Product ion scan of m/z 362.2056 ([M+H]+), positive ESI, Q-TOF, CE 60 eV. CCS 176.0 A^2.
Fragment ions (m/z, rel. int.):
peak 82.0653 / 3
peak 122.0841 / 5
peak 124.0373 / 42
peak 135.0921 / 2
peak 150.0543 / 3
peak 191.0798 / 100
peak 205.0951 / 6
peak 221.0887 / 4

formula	C17H26F3N3O2
groups	alcohol; tertiary amine; morpholine; pyrazole; trifluoromethyl
smiles	Cc1nn(CC(F)(F)F)c(C)c1C1COCCN1CCC1(O)CCC1
